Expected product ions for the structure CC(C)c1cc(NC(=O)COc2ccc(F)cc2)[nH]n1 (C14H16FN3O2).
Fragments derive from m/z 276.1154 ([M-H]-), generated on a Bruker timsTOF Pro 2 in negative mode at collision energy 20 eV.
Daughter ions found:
(218.1099) 100 (C12H13FN3-)
(276.1164) 27 (C14H15FN3O2-)
(164.0828) 16 (C8H10N3O-)
(111.0252) 15 (C6H4FO-)
